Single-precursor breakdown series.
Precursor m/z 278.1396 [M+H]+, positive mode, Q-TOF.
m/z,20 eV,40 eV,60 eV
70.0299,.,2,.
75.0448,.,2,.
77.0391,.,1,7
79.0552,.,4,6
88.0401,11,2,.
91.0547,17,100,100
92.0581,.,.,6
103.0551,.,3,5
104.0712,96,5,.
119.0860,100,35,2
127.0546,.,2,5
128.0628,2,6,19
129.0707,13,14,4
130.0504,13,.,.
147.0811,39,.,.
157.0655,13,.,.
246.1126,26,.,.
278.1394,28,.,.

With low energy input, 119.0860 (C9H11+) is the prominent product ion; with high energy input, 91.0547 (C7H7+) is.
{"fragments": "246.1126 C14H16NO3+; 157.0655 C11H9O+; 147.0811 C10H11O+; 130.0504 C5H8NO3+; 129.0707 C10H9+; 128.0628 C10H8+; 119.0860 C9H11+; 104.0712 C4H10NO2+", "formula": "C15H19NO4", "smiles": "COC(=O)CCNC(=O)C1(c2ccccc2)CC(O)C1"}
